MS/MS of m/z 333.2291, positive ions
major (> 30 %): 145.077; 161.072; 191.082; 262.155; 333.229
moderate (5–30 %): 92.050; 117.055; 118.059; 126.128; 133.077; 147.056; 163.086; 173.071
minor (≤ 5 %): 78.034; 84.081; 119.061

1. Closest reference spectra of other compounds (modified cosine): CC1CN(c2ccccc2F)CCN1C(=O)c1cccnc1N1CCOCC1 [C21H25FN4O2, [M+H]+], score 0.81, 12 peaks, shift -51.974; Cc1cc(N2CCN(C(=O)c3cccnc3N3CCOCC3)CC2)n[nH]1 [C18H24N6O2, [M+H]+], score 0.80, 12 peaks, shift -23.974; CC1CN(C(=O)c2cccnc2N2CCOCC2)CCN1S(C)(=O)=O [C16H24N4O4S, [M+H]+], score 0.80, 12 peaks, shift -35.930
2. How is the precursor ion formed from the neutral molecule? [M+H]+
3. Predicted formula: C18H28N4O2
4. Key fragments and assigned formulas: 262.155 C14H20N3O2+; 191.082 C10H11N2O2+; 161.072 C9H9N2O+; 147.056 C8H7N2O+; 145.077 C9H9N2+; 133.077 C8H9N2+; 126.128 C8H16N+; 92.050 C6H6N+
5. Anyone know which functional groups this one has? amide; tertiary amine; pyridine; morpholine; pyrrolidine
6. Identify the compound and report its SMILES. CCC(CNC(=O)c1cccnc1N1CCOCC1)N1CCCC1
7. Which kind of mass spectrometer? Bruker timsTOF Pro 2
8. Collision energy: 20/40/60 eV combined
9. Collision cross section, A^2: 180.9
